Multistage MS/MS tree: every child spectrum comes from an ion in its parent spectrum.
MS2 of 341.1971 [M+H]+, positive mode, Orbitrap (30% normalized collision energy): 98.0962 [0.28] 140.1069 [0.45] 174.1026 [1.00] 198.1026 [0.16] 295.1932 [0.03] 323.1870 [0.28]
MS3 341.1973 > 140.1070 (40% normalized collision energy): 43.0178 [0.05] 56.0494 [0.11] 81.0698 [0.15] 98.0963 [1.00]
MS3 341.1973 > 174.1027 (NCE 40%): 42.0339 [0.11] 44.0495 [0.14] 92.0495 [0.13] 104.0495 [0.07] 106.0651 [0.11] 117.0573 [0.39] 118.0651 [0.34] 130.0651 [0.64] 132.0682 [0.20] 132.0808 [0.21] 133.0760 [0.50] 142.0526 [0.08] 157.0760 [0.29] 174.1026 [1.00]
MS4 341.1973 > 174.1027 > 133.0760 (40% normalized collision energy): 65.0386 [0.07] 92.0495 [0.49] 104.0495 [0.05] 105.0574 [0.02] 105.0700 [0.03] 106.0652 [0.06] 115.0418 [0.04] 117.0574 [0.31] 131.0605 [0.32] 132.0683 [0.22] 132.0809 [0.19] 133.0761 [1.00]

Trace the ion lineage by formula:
C19H25N4O2+ -(C11H11N3O)-> C8H14NO+
C19H25N4O2+ -(C9H13NO2)-> C10H12N3+ -(C2H3N)-> C8H9N2+
1. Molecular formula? C19H24N4O2
2. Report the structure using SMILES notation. CC(=O)NC1(C(=O)Nc2cc(C)n(-c3ccccc3)n2)CCCCC1
3. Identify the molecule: 1-acetamido-N-(5-methyl-1-phenyl-1H-pyrazol-3-yl)cyclohexane-1-carboxamide
